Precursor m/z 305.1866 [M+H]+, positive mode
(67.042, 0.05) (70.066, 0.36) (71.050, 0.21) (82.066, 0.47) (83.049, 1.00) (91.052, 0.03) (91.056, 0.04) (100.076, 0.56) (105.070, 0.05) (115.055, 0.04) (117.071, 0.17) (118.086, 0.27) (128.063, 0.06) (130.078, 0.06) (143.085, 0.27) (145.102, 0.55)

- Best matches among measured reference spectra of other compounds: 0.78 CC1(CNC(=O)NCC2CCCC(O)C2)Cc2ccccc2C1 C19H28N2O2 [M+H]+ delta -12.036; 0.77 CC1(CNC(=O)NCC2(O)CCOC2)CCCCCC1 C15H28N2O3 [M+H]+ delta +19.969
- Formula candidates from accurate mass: C17H24N2O3 (+2.1 ppm), C12H24F4N2O2 (+6.4 ppm), C10H21FN8O2 (+7.1 ppm); 15 CHNOPSFCl formulas within 10 ppm
- Write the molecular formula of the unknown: C17H24N2O3
- Annotate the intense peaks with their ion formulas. 145.102 C11H13+; 100.076 C5H10NO+; 83.049 C5H7O+; 82.066 C5H8N+; 70.066 C4H8N+
- Equivalents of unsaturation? 7
- Groups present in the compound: alcohol; urea; benzene ring
- Structure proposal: CC1(CNC(=O)NCC2(O)CCOC2)Cc2ccccc2C1
- Which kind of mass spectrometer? Bruker timsTOF Pro 2
- Energy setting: 40 eV
- Collision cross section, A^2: 171.4
